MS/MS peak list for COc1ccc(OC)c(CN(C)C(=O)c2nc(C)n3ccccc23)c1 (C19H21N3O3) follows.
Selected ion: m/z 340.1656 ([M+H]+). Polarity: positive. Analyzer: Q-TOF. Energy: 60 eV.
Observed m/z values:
[65.0386,6], [77.0388,46] [C6H5+], [78.0465,29] [C6H6+], [91.0545,100] [C7H7+], [93.0704,4] [C7H9+], [105.0336,3] [C7H5O+],
[106.0415,15], [108.0567,5], [121.0651,95] [C8H9O+], [123.0805,4] [C8H11O+], [131.0608,4] [C8H7N2+], [147.0800,4],
[151.0754,2] [C9H11O2+], [159.0560,3] [C9H7N2O+], [167.0737,2], [184.0749,2], [210.0918,4]
